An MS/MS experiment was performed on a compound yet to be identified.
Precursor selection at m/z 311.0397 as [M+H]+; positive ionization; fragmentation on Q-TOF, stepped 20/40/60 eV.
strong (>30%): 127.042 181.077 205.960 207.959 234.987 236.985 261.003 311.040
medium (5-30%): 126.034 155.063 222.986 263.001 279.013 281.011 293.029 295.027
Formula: C13H15BrN2O2
2D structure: COCC(O)CNc1ccc2cccc(Br)c2n1
Chemical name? 1-[(8-bromoquinolin-2-yl)amino]-3-methoxypropan-2-ol
